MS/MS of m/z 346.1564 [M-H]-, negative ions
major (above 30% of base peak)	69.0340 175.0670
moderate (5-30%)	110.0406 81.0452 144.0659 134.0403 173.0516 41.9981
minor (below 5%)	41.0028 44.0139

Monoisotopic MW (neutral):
347.1645
Formula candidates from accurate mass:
C10H26FN5O5S (-0.6 ppm), C18H22FN3O3 (-2.4 ppm), C11H27F2N5OS2 (+3.4 ppm); 25 CHNOPSFCl formulas within 5 ppm
MolecularFormula:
C18H22FN3O3
Precursor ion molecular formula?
C18H21FN3O3-
Write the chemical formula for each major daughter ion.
175.0670 C10H8FN2-; 173.0516 C10H6FN2-; 144.0659 C6H10NO3-; 81.0452 C4H5N2-; 69.0340 C4H5O-
Anything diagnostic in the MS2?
41.9981 = cyanate
Give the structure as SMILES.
Cc1c(C(C)NC(=O)C2(O)CCOCC2)cnn1-c1ccc(F)cc1
MS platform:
Orbitrap ID-X
Which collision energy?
NCE 60
